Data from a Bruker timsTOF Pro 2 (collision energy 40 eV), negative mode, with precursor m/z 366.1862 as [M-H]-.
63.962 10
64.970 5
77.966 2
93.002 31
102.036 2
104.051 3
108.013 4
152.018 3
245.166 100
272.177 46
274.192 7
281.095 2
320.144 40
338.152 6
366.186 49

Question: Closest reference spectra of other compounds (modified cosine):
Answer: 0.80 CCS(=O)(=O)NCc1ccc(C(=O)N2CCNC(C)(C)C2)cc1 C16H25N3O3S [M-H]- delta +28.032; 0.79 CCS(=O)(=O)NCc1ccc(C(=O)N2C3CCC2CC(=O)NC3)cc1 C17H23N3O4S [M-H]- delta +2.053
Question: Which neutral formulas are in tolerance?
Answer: C18H29N3O3S (+1.4 ppm), C20H30ClNO3 (+5.6 ppm), C20H27F2NO3 (-6.6 ppm), C13H27F2N7OS (-8.5 ppm); 44 CHNOPSFCl formulas within 10 ppm
Question: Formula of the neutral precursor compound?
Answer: C18H29N3O3S
Question: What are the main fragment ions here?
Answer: 320.144 C16H22N3O2S-, 272.177 C16H22N3O-, 245.166 C15H21N2O-, 93.002 C2H5O2S-, 63.962 O2S-
Question: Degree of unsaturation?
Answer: 6
Question: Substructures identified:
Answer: amide, tertiary amine, sulfonamide, benzene ring, pyrrolidine
Question: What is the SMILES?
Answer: CCS(=O)(=O)NCc1ccc(C(=O)NC2CN(C(C)C)CC2C)cc1
